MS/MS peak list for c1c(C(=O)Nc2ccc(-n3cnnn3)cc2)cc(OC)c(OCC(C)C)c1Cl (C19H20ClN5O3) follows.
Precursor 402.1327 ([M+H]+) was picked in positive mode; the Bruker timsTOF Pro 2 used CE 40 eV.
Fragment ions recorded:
132.0567 / 16, 134.0719 / 15, 143.9984 / 4, 157.0058 / 14 C7H6ClO2+, 160.0516 / 6,
170.9854 / 5, 182.9843 / 6 C8H4ClO3+, 185.0008 / 100 C8H6ClO3+, 276.0412 / 4, 346.0698 / 9 C15H13ClN5O3+
CCS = 217.0
